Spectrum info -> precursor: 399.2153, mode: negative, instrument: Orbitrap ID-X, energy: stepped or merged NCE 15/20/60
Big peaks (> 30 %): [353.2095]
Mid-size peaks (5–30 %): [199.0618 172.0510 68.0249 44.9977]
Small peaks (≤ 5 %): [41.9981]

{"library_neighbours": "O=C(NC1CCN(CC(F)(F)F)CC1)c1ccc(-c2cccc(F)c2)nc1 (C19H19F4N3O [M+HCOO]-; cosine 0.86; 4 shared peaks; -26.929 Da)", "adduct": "[M+HCOO]-", "formula": "C19H26N6O", "precursor_ion": "C20H27N6O3-", "fragments": "353.2095 C19H25N6O-, 199.0618 C10H7N4O-, 68.0249 C2H2N3-, 41.9981 CNO-", "neutral_losses": "CH2O2 (formic acid from the adduct) to 353.2095", "rdbe": "10", "smiles": "O=C(Nc1cccc(Cn2cncn2)c1)N1CCCC(N2CCCC2)C1"}
